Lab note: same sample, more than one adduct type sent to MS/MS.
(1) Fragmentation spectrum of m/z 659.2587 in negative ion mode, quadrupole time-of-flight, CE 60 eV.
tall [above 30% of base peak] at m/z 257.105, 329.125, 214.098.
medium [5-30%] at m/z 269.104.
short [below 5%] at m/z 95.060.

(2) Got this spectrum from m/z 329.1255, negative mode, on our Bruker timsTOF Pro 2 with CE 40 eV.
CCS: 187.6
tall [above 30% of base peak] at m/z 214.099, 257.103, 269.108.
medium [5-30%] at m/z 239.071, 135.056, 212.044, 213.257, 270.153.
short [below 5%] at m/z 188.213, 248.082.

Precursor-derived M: 330.1330 from 659.2587 as [2M-H]-, 330.1328 from 329.1255 as [M-H]-.
1. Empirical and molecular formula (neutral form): C16H18N4O4
2. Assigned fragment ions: from the [2M-H]- precursor, 329.125 C16H17N4O4-; 269.104 C14H13N4O2-; 257.105 C13H13N4O2-; 214.098 C12H12N3O-
3. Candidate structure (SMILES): Cc1nn(C)cc1C(=O)Nc1ccc(C(=O)NCCC(=O)O)cc1
4. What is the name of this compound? 3-{[4-(1,3-dimethyl-1H-pyrazole-4-amido)phenyl]formamido}propanoic acid
